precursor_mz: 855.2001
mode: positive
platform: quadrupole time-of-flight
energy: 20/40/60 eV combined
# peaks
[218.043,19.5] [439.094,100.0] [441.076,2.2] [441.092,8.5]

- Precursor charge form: [2M+Na]+
- Write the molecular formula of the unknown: C20H20N2O6S
- Structural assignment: CC(=O)Nc1sc2c(c1C(=O)OCC(=O)Nc1ccc3c(c1)OCO3)CCCC2
- Identity: [(1,3-dioxaindan-5-yl)carbamoyl]methyl 2-acetamido-4,5,6,7-tetrahydro-1-benzothiophene-3-carboxylate
